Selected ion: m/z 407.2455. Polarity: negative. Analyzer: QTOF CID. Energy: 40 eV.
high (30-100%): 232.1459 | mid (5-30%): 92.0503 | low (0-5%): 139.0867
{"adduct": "[M-H]-", "neutral_mass": "408.2525", "formula": "C24H32N4O2", "rdbe": "11", "groups": "amide, tertiary amine, urea, benzene ring, piperidine", "smiles": "CC(C)C(NC(=O)NC1CCN(CC(=O)Nc2ccccc2)CC1)c1ccccc1"}
